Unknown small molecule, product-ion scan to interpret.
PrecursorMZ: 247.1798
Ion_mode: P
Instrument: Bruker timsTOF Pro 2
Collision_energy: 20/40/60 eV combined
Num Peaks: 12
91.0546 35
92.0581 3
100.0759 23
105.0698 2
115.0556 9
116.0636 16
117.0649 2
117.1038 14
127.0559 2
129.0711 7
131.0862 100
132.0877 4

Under [M+H]+, neutral M equals 247.1798 - 1.0073 = 246.1725 Da.
10 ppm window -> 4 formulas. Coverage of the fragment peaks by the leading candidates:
C15H22N2O -2.8 ppm, 94%
C8H19FN8 +3.5 ppm, 76%
C12H23FN2O2 -7.4 ppm, 18%
Result: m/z 117.1038 explained (C5H13N2O+, C15H22N2O); not explained (C8H19FN8).
Best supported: C15H22N2O, mass error -2.8 ppm, RDBE 6.
Product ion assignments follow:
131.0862 C10H11+, loss of C5H12N2O
117.1038 C5H13N2O+, loss of C10H10
116.0636 C9H8+, loss of C6H15N2O
100.0759 C5H10NO+, loss of C10H13N
91.0546 C7H7+, loss of C8H16N2O; benzyl/tropylium
The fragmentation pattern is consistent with C1(NCC(C)(C)C(N)=O)CCc2ccc(C)cc21, formula C15H22N2O.
